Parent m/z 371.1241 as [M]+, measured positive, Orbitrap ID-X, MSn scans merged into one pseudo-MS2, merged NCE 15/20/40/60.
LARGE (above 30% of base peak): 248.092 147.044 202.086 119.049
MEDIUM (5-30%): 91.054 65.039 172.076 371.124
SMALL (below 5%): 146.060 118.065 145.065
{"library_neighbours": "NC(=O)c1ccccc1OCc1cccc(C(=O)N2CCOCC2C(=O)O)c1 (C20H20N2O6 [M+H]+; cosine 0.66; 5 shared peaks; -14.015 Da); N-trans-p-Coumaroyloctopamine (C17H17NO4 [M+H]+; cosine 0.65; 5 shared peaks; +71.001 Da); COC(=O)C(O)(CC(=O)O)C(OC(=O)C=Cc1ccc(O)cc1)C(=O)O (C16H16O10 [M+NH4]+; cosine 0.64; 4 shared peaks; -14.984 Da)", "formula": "C19H19N2O6+", "fragments": "248.092 C13H14NO4+; 202.086 C12H12NO2+; 147.044 C9H7O2+", "smiles": "O=C(C=Cc1ccc(O)cc1)NC(CC[n+]1cccc(C(=O)O)c1)C(=O)O"}
